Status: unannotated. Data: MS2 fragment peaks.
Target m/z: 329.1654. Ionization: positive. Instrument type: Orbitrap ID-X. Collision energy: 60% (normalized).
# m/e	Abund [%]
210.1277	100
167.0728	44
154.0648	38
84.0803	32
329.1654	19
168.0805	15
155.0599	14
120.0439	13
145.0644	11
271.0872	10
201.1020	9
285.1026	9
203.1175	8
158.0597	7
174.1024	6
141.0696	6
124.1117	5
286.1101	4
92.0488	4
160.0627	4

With [M+H]+ as the ion type, we get M = 329.1654 - 1.0073 = 328.1581.
Mass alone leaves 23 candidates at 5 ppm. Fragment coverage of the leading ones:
C9H19F3N8O2 -0.6 ppm, 82%
C22H20N2O +1.7 ppm, 98%
C19H21FN2O2 -1.8 ppm, 97%
The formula C22H20N2O best accounts for the observed fragments, at +1.7 ppm and RDBE 14.
Peak-by-peak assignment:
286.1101 C19H14N2O+, loss of C3H7
285.1026 C19H13N2O+, loss of C3H8
271.0872 C18H11N2O+, loss of C4H10
203.1175 C12H15N2O+, loss of C10H6
201.1020 C12H13N2O+, loss of C10H8
160.0627 C9H8N2O+, loss of C13H13
158.0597 C10H8NO+, loss of C12H13N
155.0599 C10H7N2+, loss of C12H14O
For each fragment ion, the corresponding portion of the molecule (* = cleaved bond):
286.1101 *Cc1nc2ccccc2c(=O)n1-c1ccc2ccccc2c1
285.1026 *Cc1nc2ccccc2c(=O)n1-c1ccc2ccccc2c1
271.0872 *c1nc2ccccc2c(=O)n1-c1ccc2ccccc2c1
203.1175 *n1c(CCCC)nc2ccccc2c1=O
Solution: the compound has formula C22H20N2O and SMILES c1cccc2ccc(-n3c(CCCC)nc4ccccc4c3=O)cc12.
